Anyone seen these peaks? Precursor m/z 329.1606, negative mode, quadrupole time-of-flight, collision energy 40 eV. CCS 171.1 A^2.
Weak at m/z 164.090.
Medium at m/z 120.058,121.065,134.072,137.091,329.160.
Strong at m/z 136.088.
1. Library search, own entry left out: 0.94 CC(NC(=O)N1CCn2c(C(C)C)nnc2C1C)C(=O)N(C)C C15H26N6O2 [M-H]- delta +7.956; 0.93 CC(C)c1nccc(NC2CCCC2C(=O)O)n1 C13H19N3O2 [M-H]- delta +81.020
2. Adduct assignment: [M-H]-
3. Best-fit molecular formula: C15H21F3N4O
4. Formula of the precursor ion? C15H20F3N4O-
5. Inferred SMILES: c12nnn(C)c1C(C(=O)NCC1(C(F)(F)F)CCCC1)CCC2
